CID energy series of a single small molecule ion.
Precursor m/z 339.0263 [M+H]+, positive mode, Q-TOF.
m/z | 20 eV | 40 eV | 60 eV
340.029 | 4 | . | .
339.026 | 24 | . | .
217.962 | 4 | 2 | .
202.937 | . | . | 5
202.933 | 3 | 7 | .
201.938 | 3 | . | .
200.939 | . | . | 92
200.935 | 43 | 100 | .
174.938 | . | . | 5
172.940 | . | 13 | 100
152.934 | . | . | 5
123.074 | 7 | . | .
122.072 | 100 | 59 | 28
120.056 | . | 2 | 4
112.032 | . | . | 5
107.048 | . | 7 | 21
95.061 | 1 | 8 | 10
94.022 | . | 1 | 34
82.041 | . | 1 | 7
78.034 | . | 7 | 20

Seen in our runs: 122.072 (C6H8N3+) tops the low-energy scan, 172.940 (C6H3BrF+) tops the high-energy scan.
Fragments: 200.935 C7H3BrFO+; 172.940 C6H3BrF+; 122.072 C6H8N3+; 94.022 C6H3F+
Formula: C13H12BrFN4O
Smiles: O=C(NC1(c2nnc[nH]2)CCC1)c1ccc(F)cc1Br
